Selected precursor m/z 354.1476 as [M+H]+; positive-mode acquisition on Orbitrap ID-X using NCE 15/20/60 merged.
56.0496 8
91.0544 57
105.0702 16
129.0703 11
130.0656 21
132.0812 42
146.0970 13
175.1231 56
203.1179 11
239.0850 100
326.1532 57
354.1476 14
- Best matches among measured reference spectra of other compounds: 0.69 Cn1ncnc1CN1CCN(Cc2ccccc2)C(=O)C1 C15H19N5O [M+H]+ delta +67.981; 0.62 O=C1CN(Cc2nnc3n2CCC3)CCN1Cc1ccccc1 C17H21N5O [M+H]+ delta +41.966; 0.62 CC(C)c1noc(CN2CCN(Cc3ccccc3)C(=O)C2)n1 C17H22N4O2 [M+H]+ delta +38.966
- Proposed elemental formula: C16H23N3O4S
- Peak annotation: 326.1532 C15H24N3O3S+; 239.0850 C11H15N2O2S+; 175.1231 C11H15N2+; 132.0812 C9H10N+; 91.0544 C7H7+
- functional_groups: lactam, sulfonamide, benzene ring, morpholine
- Any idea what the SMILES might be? C1CN(S(=O)(=O)N2CCCNC(=O)C2Cc2ccccc2)CCO1
